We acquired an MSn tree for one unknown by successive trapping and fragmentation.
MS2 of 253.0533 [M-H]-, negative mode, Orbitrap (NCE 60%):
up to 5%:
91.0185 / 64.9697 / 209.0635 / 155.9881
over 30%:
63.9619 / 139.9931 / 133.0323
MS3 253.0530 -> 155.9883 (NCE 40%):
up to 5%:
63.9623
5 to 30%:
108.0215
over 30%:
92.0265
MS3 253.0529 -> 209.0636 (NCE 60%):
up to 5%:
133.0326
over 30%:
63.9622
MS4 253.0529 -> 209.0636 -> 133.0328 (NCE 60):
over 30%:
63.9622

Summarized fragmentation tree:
C12H13O4S- -(C6H9O)-> C6H4O3S-
C12H13O4S- -(CO2)-> C11H13O2S- -(C6H4)-> C5H9O2S-
{"formula": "C12H14O4S", "smiles": "O=C(O)c1ccc(S(=O)(=O)C2CCCC2)cc1"}
